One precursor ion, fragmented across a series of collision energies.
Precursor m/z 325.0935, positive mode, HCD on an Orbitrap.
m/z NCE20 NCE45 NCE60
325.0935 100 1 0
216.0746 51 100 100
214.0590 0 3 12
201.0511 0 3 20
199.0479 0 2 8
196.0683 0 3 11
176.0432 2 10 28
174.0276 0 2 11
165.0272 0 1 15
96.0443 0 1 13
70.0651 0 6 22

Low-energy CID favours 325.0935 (C11H16F3N4O2S+), whereas high-energy CID favours 216.0746 (C9H9F3N3+).
Fragmented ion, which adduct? [M+H]+
Give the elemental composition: C11H15F3N4O2S
Compound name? N-methyl-N-{1-[4-(trifluoromethyl)pyrimidin-2-yl]pyrrolidin-3-yl}methanesulfonamide
Putative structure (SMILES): N(C)(C1CCN(c2nccc(C(F)(F)F)n2)C1)S(C)(=O)=O
